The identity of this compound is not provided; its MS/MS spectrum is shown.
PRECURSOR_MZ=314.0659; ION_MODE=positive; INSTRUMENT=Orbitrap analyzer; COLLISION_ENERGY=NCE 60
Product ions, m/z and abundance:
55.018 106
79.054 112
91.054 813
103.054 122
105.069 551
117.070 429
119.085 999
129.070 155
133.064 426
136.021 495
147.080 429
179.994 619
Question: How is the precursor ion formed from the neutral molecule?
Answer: [M+H]+
Question: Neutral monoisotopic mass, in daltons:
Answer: 313.0595
Question: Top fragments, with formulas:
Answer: 179.994 C8H6NS2+; 119.085 C9H11+; 91.054 C7H7+
Question: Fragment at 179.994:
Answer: C8H6NS2+
Question: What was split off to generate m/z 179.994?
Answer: C9H10O
Question: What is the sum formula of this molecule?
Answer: C17H15NOS2
Question: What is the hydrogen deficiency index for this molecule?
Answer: 11
Question: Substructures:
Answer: ketone; thioether; benzene ring; thiazole
Question: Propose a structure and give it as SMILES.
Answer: Cc1cc(C)ccc1C(=O)CSc1nc2ccccc2s1
